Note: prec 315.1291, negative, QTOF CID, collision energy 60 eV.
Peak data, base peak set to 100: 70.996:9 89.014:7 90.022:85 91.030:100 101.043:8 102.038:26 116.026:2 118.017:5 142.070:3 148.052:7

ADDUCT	[M-H]-
FORMULA	C16H20N4OS
RDBE	9
GROUPS	amide; nitrile; thiazole
SMILES	CC(c1sc(C(C)C)nc1C)N(C)C(=O)c1cc(C#N)c[nH]1
